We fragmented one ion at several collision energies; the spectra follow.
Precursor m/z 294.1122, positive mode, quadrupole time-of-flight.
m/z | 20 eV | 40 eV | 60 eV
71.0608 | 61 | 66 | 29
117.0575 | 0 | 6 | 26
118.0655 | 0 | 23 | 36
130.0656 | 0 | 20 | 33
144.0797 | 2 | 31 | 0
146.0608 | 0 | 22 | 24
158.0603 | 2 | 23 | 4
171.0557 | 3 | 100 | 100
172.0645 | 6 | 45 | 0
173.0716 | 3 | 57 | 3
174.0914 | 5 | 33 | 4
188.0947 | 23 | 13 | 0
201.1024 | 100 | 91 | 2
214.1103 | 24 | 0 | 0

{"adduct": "[M+H]+", "fragments": "146.0608 C9H8NO+; 130.0656 C9H8N+; 118.0655 C8H8N+; 117.0575 C8H7N+", "formula": "C13H16ClN5O", "smiles": "CCN(C(=O)c1cn(CCN)nn1)c1cccc(Cl)c1"}
